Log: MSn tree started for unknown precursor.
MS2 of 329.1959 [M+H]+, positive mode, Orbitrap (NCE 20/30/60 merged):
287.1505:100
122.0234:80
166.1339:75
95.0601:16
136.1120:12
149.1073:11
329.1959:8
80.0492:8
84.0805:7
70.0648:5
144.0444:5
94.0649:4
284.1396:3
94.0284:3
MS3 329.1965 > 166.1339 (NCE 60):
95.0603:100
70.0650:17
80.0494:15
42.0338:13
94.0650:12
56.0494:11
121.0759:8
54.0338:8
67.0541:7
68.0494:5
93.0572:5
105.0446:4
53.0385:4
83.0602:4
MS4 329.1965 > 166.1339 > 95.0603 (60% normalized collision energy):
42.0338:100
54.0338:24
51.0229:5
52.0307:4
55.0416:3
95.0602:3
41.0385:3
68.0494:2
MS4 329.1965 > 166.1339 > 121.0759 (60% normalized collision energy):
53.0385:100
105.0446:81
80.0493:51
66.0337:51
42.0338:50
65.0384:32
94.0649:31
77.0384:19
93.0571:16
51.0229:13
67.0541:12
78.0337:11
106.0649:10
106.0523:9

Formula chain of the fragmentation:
C18H25N4O2+ -(C9H9NO2)-> C9H16N3+ -(C4H9N)-> C5H7N2+
C18H25N4O2+ -(C9H9NO2)-> C9H16N3+ -(C2H7N)-> C7H9N2+
{"formula": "C18H24N4O2", "smiles": "CC(C)Oc1ccc(C(=O)N2CCCC(c3cnn(C)c3)C2)cn1"}
